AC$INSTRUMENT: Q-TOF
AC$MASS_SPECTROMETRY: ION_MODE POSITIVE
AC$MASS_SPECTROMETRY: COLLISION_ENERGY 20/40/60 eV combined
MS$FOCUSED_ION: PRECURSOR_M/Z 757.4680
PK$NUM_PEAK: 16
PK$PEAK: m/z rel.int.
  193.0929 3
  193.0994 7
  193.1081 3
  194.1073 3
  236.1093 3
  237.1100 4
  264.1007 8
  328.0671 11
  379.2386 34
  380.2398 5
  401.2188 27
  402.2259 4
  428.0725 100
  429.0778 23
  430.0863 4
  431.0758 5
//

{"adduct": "[2M+H]+", "precursor_ion": "C48H61N4O4+", "formula": "C24H30N2O2", "rdbe": "11", "groups": "urea, benzene ring", "smiles": "CC1CC(CCNC(=O)N2Cc3ccccc3CC2c2ccccc2)CCO1", "name": "N-[2-(2-methyloxan-4-yl)ethyl]-3-phenyl-1,2,3,4-tetrahydroisoquinoline-2-carboxamide"}
